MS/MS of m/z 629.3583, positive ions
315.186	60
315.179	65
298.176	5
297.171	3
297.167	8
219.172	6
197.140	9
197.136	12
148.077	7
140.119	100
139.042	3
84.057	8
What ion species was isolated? [2M+H]+. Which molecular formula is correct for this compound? C17H22N4O2. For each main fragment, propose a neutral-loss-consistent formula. 297.171 C17H21N4O+, 197.140 C9H17N4O+, 148.077 C9H10NO+, 140.119 C7H14N3+, 84.057 C3H6N3+. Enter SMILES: CC(C)(C)c1cc(NC(=O)CNC(=O)Cc2ccccc2)[nH]n1. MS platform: Bruker timsTOF Pro 2. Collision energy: 20/40/60 eV combined. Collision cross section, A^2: 264.5.
